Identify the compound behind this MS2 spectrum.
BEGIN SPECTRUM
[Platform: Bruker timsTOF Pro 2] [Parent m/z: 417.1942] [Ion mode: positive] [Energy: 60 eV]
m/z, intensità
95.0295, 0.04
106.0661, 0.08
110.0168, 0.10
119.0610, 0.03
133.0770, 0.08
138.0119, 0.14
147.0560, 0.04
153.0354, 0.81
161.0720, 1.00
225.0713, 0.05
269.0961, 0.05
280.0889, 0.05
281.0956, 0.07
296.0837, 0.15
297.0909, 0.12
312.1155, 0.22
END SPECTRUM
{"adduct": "[M+H]+", "neutral_mass": "416.1860", "precursor_ion": "C21H26FN4O4+", "fragments": "312.1155 C17H15FN3O2+, 296.0837 C16H11FN3O2+, 280.0889 C16H11FN3O+, 153.0354 C8H6FO2+, 95.0295 C6H4F+", "formula": "C21H25FN4O4", "rdbe": "11", "groups": "amide, methoxy, benzene ring, morpholine, pyrazole, aryl fluoride", "smiles": "COc1cccc(F)c1C(=O)NCC1CCn2ncc(C(=O)N3CCOCC3)c2C1", "name": "2-fluoro-6-methoxy-N-{[3-(morpholine-4-carbonyl)-4H,5H,6H,7H-pyrazolo[1,5-a]pyridin-5-yl]methyl}benzamide"}
